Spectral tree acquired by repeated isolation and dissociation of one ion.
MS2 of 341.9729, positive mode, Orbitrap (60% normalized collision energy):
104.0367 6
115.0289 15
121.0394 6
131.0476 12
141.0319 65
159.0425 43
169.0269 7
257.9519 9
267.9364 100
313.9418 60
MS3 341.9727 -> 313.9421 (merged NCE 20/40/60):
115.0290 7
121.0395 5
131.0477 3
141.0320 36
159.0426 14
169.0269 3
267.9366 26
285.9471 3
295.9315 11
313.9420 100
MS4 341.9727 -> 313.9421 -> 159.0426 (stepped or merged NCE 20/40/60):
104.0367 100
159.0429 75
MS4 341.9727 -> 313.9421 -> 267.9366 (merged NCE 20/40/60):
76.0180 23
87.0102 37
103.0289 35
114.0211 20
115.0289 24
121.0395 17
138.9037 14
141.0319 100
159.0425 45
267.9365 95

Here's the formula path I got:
C11H9IN3O2+ -(C2H4)-> C9H5IN3O2+ -(CIO)-> C8H5N3O+
C11H9IN3O2+ -(C2H4)-> C9H5IN3O2+ -(CH2O2)-> C8H3IN3+
adduct	[M+H]+
formula	C11H8IN3O2
smiles	CCOC(=O)c1nc2c(C#N)cccn2c1I
